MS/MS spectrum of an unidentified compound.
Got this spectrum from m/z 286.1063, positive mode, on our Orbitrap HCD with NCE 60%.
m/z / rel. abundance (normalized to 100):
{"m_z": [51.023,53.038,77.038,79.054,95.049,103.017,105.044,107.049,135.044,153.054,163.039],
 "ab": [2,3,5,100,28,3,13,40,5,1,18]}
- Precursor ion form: [M+H-H2O]+
- Write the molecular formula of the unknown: C16H17NO5
- Identify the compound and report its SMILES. COC(=O)c1ccc(C(=O)NCCC(O)c2ccco2)cc1
